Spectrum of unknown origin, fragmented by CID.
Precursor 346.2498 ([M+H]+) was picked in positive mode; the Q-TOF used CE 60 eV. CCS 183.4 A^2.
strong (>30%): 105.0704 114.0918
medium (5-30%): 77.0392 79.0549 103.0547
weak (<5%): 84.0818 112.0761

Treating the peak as [M+H]+ leaves a neutral of 346.2498 - 1.0073 = 345.2425 Da.
Of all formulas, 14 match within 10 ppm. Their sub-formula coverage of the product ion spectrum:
C17H32FN3O3 -0.7 ppm, 64%
C18H36NO3P -2.2 ppm, 69%
C20H31N3O2 +2.6 ppm, 99%
C13H28FN9O +7.1 ppm, 96%
C17H35N3O2S -7.2 ppm, 64%
The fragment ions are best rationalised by C20H31N3O2 (delta +2.6 ppm, RDBE 7).
Going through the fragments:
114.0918 C6H12NO+, loss of C14H20N2O
112.0761 C6H10NO+, loss of C14H22N2O
105.0704 C8H9+, loss of C12H23N3O2
103.0547 C8H7+, loss of C12H25N3O2
79.0549 C6H7+, loss of C14H25N3O2
77.0392 C6H5+, loss of C14H27N3O2; phenyl
Observed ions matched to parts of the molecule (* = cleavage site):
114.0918 *CN1CCOCC1C
112.0761 *CN1CCOCC1C
105.0704 *Cc1ccc(C)cc1
103.0547 *Cc1ccc(C)cc1
So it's c1cc(CN2CCCN(C(=O)CN3CCOCC3C)CC2)ccc1C, which fits C20H31N3O2.
